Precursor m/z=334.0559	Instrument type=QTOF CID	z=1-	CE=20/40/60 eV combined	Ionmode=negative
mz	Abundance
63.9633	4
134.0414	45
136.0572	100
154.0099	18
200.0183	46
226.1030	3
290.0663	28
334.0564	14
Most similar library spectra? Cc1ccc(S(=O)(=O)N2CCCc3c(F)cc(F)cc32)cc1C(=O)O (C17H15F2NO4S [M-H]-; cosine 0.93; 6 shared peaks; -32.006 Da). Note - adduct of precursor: [M-H]-. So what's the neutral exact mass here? 335.0628. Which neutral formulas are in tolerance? C16H14FNO4S (+1.3 ppm), C12H14FNO9 (-6.2 ppm), C14H20Cl2NO2P (+6.9 ppm), C12H16ClFN3O3P (+8.9 ppm); 87 CHNOPSFCl formulas within 10 ppm. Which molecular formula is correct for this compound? C16H14FNO4S. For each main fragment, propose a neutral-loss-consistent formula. 290.0663 C15H13FNO2S-; 200.0183 C8H7FNO2S-; 136.0572 C8H7FN-; 134.0414 C8H5FN-; 63.9633 O2S-. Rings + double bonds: 10. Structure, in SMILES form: Cc1ccc(S(=O)(=O)N2CCc3ccc(F)cc32)cc1C(=O)O.
